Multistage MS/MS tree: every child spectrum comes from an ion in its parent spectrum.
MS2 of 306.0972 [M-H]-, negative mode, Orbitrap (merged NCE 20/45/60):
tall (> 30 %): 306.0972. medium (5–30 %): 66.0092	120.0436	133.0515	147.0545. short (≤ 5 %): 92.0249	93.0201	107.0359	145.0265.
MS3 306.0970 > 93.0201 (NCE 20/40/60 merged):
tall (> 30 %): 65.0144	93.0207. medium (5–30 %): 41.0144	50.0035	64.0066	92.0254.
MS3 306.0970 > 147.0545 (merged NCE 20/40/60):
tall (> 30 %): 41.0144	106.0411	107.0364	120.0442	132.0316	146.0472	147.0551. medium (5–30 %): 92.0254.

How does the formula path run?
C14H11F3N5- -(C8H6F3)-> C6H5N5-
Elemental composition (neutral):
C14H12F3N5
Inferred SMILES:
c1c(C)nc2ncnn2c1NCc1ccc(C(F)(F)F)cc1
